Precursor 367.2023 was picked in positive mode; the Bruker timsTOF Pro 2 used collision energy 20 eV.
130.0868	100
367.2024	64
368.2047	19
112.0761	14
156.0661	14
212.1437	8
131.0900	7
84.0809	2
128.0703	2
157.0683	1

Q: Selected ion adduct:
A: [M+H]+
Q: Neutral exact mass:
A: 366.1943
Q: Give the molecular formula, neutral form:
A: C22H26N2O3
Q: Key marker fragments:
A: 84.0809 = tetrahydropyridinium (piperidine type)
Q: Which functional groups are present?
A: carboxylic acid, urea, benzene ring, piperidine
Q: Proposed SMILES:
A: O=C(O)C1CCN(C(=O)NCCC(c2ccccc2)c2ccccc2)CC1
